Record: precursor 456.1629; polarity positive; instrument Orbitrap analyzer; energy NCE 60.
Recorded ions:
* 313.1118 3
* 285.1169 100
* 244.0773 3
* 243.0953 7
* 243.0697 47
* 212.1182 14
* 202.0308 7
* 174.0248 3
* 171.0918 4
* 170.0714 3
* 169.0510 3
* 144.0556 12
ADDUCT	[M+H]+
PRECURSOR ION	C21H26N7OS2+
FORMULA	C21H25N7OS2
SMILES	CCCc1nnc(NC(=O)C(CC)Sc2nnc3c4ccccc4n(CCC)c3n2)s1
NAME	N-(5-propyl-1,3,4-thiadiazol-2-yl)-2-[(5-propyl-5H-[1,2,4]triazino[5,6-b]indol-3-yl)sulfanyl]butanamide
